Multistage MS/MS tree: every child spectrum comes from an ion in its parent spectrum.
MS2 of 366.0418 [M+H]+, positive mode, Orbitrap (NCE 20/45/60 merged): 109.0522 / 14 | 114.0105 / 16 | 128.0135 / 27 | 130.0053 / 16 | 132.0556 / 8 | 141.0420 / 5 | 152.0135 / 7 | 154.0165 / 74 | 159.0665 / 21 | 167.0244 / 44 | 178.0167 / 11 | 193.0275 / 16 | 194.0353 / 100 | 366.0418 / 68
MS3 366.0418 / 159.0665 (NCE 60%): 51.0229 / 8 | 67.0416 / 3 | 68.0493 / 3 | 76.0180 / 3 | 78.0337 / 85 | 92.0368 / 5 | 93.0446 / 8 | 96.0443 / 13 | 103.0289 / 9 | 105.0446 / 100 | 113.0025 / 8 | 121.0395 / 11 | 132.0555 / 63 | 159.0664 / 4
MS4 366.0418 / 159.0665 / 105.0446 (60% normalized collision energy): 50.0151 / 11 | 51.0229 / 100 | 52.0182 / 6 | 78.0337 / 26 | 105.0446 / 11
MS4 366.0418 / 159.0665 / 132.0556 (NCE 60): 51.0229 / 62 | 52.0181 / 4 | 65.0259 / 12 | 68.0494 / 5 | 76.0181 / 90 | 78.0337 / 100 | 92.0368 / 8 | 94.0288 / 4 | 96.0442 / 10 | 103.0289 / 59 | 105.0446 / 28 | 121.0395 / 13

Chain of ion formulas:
C14H13ClN5O3S+, minus C6H6ClNO3S gives C8H7N4+, minus C2H2N2 gives C6H5N2+
C14H13ClN5O3S+, minus C6H6ClNO3S gives C8H7N4+, minus CHN gives C7H6N3+
{"formula": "C14H12ClN5O3S", "smiles": "COc1cncc(S(=O)(=O)Nc2ccn(-c3ncccc3Cl)n2)c1", "name": "N-[1-(3-chloropyridin-2-yl)-1H-pyrazol-3-yl]-5-methoxypyridine-3-sulfonamide"}
